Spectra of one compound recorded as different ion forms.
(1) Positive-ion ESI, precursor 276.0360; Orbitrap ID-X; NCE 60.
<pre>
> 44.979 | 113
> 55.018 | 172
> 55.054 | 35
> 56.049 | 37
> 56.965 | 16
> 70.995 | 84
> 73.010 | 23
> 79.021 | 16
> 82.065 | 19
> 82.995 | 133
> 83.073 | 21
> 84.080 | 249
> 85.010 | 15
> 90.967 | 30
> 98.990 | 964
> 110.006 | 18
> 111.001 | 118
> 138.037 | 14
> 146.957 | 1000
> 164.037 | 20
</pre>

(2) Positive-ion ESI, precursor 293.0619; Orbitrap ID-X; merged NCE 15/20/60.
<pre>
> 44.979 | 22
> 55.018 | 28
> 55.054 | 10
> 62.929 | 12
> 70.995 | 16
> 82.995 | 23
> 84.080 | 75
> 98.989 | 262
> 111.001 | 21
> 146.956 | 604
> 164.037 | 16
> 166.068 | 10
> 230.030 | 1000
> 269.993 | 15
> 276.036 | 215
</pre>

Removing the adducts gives 275.0287 from 276.0360 as [M+H]+, 275.0281 from 293.0619 as [M+NH4]+.
Composition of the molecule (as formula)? C10H13NO4S2. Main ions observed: from the [M+NH4]+ precursor, 276.036 C10H14NO4S2+; 230.030 C9H12NO2S2+; 146.956 C4H3O2S2+; 84.080 C5H10N+. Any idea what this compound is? 1-(thiophene-2-sulfonyl)piperidine-2-carboxylic acid. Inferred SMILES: O=C(O)C1CCCCN1S(=O)(=O)c1cccs1.
